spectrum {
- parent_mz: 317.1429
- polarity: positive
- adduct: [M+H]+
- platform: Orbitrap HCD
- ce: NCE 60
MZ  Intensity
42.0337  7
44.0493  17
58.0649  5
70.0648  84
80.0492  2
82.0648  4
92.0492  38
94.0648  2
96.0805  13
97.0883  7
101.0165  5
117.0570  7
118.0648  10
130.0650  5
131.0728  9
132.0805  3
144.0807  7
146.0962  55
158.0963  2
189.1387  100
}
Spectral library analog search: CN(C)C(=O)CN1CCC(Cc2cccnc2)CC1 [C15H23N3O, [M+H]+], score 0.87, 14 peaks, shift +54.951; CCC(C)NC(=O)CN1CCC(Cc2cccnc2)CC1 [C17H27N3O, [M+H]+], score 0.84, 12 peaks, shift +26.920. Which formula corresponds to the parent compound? C16H20N4OS. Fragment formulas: 189.1387 C12H17N2+, 146.0962 C10H12N+, 70.0648 C4H8N+. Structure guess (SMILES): O=C(CN1CCC(Cc2cccnc2)CC1)Nc1nccs1.
